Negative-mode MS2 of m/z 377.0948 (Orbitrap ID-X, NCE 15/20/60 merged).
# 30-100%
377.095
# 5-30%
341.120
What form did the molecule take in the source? [M+Cl]-
Candidate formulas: C14H20FN4O3P (-0.9 ppm), C15H20ClFN4O2 (-1.4 ppm), C16H18N6OS (-2.6 ppm); 39 CHNOPSFCl formulas within 5 ppm
What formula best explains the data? C16H18N6OS
PRECURSOR_FORMULA: C16H18ClN6OS-
What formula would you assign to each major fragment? 341.120 C16H17N6OS-
What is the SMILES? Cc1cc(C)n(-c2ccc(NCCNC(=O)c3cccs3)nn2)n1
